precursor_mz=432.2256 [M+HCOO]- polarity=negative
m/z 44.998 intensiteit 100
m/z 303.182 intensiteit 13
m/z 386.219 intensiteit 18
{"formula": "C20H29N5O3", "smiles": "C(C(N)=O)C1CCCN(C(=O)C2CCC(=O)N(C3CC3)C2c2cncn2C)C1", "instrument": "Orbitrap ID-X", "collision_energy": "20% (normalized)"}
